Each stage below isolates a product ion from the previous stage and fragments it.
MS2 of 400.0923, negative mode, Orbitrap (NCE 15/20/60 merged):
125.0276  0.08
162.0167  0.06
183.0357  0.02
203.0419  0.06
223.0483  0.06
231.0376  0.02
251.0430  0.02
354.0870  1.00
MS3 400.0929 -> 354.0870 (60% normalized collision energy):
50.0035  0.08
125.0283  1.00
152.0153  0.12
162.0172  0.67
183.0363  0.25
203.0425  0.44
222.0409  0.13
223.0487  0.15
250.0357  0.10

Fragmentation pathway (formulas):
C17H14F4N3O4- -(CH2O2)-> C16H12F4N3O2-
{"adduct": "[M+HCOO]-", "formula": "C16H13F4N3O2", "smiles": "NC1(C(=O)Nc2ccc(Oc3ccc(C(F)(F)F)cn3)c(F)c2)CC1"}
